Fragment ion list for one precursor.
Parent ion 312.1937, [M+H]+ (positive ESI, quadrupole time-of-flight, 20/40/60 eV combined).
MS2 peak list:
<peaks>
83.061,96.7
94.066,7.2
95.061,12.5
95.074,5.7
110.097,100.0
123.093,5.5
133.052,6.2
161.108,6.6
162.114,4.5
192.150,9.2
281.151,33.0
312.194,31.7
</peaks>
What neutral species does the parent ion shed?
CH5N (methylamine) to 281.151
Which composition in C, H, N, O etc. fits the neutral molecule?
C16H21N7
Proper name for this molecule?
5-({[(2R,3S)-1-methyl-2-(1-methyl-1H-imidazol-5-yl)piperidin-3-yl]methyl}amino)pyrazine-2-carbonitrile
Canonical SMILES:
n1cc(C#N)ncc1NCC1CCCN(C)C1c1cncn1C
